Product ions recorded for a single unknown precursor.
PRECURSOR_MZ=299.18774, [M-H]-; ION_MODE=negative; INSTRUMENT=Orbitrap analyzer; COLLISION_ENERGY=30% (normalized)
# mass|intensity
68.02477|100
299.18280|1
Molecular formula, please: C17H24N4O. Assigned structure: CCCc1ccc(C(=O)NC(Cn2ccnn2)C(C)C)cc1.
